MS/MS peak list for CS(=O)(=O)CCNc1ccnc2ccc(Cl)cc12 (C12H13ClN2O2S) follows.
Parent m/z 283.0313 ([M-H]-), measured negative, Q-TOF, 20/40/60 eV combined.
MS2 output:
intense (30-100%) | 93.001 [C2H5O2S-]
moderate (5-30%) | 77.977 78.985 [CH3O2S-] 177.021 [C9H6ClN2-]
faint (0-5%) | 63.962 [O2S-]
Ion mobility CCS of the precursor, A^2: 171.4
